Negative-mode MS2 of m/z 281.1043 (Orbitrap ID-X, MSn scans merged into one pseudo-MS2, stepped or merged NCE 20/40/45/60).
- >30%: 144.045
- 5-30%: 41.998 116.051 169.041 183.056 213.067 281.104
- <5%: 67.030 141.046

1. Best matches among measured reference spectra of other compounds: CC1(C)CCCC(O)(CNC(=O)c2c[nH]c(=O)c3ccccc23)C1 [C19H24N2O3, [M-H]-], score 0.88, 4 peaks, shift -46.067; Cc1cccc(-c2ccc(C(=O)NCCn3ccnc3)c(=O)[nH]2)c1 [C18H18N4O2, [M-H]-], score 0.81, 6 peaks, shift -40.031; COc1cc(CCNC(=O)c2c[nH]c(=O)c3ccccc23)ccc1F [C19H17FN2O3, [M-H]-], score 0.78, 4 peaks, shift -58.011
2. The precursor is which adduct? [M-H]-
3. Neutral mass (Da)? 282.1117
4. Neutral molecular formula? C15H14N4O2
5. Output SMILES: O=C(NCCn1ccnc1)c1c[nH]c(=O)c2ccccc12
6. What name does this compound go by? EiM08-40244
